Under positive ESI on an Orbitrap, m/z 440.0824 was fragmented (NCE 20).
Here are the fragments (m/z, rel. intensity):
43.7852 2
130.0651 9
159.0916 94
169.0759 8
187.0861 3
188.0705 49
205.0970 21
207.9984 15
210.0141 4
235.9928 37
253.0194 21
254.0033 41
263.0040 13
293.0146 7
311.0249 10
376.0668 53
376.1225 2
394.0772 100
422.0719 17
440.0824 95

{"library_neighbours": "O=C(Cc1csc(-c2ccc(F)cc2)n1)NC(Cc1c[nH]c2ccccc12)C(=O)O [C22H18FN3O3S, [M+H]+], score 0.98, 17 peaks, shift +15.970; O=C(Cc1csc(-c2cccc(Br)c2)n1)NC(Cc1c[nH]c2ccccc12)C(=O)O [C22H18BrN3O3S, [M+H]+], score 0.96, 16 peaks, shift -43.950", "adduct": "[M+H]+", "formula": "C22H18ClN3O3S", "fragments": "422.0719 C22H17ClN3O2S+; 394.0772 C21H17ClN3OS+; 376.0668 C21H15ClN3S+; 253.0194 C11H10ClN2OS+; 235.9928 C11H7ClNOS+; 205.0970 C11H13N2O2+; 188.0705 C11H10NO2+; 159.0916 C10H11N2+"}
